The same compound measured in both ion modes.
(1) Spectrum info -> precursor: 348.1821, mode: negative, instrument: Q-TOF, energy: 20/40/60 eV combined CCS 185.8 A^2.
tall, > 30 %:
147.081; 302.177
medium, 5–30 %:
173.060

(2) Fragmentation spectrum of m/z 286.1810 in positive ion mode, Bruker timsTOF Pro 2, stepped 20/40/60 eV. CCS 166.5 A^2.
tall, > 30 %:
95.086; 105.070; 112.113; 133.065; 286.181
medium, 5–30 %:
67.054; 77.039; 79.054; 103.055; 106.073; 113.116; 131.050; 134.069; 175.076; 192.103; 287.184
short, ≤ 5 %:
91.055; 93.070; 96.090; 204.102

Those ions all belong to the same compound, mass 303.1839 from 348.1821 as [M+HCOO]-; 303.1843 from 286.1810 as [M+H-H2O]+.
1. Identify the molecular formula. C18H25NO3
2. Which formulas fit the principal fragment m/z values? from the [M+HCOO]- precursor, 302.177 C18H24NO3-; 173.060 C11H9O2-; 147.081 C10H11O-
3. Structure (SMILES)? O=C(CC1CCOc2ccccc21)NCC1(O)CCCCC1
